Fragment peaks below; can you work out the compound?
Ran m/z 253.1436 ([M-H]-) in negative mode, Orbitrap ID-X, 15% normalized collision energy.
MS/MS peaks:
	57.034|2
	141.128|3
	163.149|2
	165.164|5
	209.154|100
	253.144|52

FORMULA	C14H22O4
SMILES	C1(=O)OC(CCCCCCCC)C(C(=O)O)C1=C
